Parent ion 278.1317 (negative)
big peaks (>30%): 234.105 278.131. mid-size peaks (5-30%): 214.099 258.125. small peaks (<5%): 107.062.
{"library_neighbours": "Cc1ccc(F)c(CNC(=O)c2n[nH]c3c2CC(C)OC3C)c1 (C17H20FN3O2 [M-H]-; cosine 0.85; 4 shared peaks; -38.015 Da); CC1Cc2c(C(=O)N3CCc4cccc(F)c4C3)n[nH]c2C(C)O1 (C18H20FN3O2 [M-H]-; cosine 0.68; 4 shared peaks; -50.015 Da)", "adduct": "[M-H]-", "neutral_mass": "279.1383", "candidate_formulas": "C7H18FN9S (-0.1 ppm), C14H18FN3O2 (+2.4 ppm), C14H21N3OS (-5.6 ppm); 14 CHNOPSFCl formulas within 10 ppm", "formula": "C14H18FN3O2", "precursor_ion": "C14H17FN3O2-", "groups": "amide; pyrazole", "smiles": "C1(C)OC(C)Cc2c(C(=O)N3CCC=C(F)C3)n[nH]c21", "instrument": "Bruker timsTOF Pro 2", "collision_energy": "20 eV", "ccs": "167.4"}
